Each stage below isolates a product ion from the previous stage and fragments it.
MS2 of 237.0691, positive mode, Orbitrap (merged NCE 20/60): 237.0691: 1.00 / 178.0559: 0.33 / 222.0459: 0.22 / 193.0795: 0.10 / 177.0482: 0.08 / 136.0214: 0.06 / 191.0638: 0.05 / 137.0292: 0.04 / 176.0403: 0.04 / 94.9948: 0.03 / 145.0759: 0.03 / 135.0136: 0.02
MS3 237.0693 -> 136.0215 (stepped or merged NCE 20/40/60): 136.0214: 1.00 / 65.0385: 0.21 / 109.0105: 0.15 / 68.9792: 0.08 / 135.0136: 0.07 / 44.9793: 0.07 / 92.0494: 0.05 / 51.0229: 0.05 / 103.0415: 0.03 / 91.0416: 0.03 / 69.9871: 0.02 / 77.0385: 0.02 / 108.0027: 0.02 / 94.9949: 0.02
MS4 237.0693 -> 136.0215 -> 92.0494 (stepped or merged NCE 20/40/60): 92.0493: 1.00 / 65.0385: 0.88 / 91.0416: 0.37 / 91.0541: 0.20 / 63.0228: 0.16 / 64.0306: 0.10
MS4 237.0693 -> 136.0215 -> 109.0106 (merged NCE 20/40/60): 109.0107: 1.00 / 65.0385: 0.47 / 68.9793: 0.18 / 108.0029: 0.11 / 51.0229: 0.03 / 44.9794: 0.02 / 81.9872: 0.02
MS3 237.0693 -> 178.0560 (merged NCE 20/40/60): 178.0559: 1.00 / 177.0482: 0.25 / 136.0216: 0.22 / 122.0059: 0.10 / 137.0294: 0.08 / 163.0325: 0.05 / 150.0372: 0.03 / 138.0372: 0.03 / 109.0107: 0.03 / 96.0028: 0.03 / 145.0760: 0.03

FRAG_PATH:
C11H13N2O2S+ -(C2H3O2)-> C9H10N2S+
- What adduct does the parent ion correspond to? [M+H]+
- Elemental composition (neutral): C11H12N2O2S
- Inferred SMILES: CCc1nc(C)c2c(C)c(C(=O)O)sc2n1
